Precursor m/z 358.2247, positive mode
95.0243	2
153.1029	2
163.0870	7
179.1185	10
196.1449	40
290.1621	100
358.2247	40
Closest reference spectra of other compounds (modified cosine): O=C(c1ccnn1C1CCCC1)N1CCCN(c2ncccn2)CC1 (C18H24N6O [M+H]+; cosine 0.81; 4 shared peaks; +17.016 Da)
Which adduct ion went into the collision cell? [M+H]+
Which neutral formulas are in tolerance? C19H27N5O2 (+2.7 ppm), C15H33ClFN3O3 (-5.7 ppm), C16H33F2NO3S (+7.0 ppm); 29 CHNOPSFCl formulas within 10 ppm
Top-ranked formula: C19H27N5O2
Which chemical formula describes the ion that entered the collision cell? C19H28N5O2+
Key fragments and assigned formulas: 290.1621 C14H20N5O2+; 196.1449 C10H18N3O+; 179.1185 C10H15N2O+
Number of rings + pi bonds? 9
Groups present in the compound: amide; piperidine; pyrazole
SMILES: CCc1nnc(C2CCCN(C(=O)c3ccnn3C3CCCC3)C2C)o1
Instrument: Bruker timsTOF Pro 2
Collision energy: 20 eV
CCS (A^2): 186.7
